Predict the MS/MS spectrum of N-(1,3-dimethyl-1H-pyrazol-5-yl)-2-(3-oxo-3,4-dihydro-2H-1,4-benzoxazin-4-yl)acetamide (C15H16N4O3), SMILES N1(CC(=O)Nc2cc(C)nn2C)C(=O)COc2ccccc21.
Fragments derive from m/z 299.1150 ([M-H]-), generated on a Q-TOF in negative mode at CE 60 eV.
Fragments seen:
118.0305; 1.00,
120.0458; 0.97,
93.0350; 0.45,
148.0401; 0.16,
90.0357; 0.08,
95.0492; 0.07,
146.0248; 0.04,
144.0453; 0.03,
92.0515; 0.03,
110.0722; 0.02
